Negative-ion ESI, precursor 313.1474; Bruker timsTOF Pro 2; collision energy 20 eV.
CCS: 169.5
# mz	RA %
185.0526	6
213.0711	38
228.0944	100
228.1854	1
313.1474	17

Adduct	[M-H]-
Neutral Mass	314.1543
Candidate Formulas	C17H19FN4O (+1.2 ppm), C9H23FN6O3S (+3.3 ppm), C16H23FO5 (+5.5 ppm), C13H28Cl2N2O2 (+6.0 ppm), C14H23FN4OS (-9.5 ppm); 35 CHNOPSFCl formulas within 10 ppm
Formula	C17H19FN4O
Fragments	228.0944 C13H11FN3-; 185.0526 C11H6FN2-
Groups	amide, nitrile, benzene ring, pyridine, aryl fluoride
Smiles	Cc1cc(F)cc2c(N(C)CC(=O)NC(C)C)c(C#N)cnc12
